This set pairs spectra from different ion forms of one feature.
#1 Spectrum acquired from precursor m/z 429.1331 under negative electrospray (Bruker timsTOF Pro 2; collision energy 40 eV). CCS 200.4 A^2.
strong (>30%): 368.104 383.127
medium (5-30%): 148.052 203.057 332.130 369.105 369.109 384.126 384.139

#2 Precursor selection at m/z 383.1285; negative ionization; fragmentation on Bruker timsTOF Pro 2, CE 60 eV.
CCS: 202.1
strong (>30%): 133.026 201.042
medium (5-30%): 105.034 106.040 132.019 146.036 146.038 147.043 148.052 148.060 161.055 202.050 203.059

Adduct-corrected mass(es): 384.1349 from 429.1331 as [M+HCOO]-, 384.1358 from 383.1285 as [M-H]-.
{"formula": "C20H21ClN4O2", "fragments": "from the [M+HCOO]- precursor, 384.139 C20H21ClN4O2-; 383.127 C20H20ClN4O2-; 203.057 C9H7N4O2-; 148.052 C7H6N3O-", "smiles": "Cn1cnc2[nH]c(=O)cc(C(=O)N3CCC(c4ccc(Cl)cc4)C3(C)C)c21"}
